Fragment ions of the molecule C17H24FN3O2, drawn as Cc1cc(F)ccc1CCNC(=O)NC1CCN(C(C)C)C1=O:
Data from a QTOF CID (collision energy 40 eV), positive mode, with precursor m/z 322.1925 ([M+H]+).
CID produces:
72.081: 35% = C4H10N+
84.045: 3% = C4H6NO+
99.056: 6% = C4H7N2O+
125.108: 4% = C7H13N2+
137.077: 8% = C9H10F+
141.103: 2% = C7H13N2O+
143.118: 100% = C7H15N2O+
169.098: 7% = C8H13N2O2+
